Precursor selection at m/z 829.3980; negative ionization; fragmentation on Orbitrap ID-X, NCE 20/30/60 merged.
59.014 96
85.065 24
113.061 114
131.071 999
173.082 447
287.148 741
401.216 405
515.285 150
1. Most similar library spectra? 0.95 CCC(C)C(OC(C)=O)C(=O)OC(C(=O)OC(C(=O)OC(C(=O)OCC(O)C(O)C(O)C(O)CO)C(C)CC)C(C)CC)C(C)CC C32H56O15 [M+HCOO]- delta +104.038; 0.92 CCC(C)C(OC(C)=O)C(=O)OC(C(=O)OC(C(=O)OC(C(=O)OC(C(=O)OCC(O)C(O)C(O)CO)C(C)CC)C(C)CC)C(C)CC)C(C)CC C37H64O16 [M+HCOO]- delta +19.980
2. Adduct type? [M+Cl]-
3. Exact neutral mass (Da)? 794.4300
4. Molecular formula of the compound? C38H66O17
5. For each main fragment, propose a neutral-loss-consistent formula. 401.216 C20H33O8-; 173.082 C8H13O4-; 131.071 C6H11O3-
6. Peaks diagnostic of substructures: 59.014 = acetate or sugar cross-ring ion
7. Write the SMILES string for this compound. CCC(C)C(OC(C)=O)C(=O)OC(C(=O)OC(C(=O)OC(C(=O)OC(C(=O)OCC(O)C(O)C(O)C(O)CO)C(C)CC)C(C)CC)C(C)CC)C(C)CC
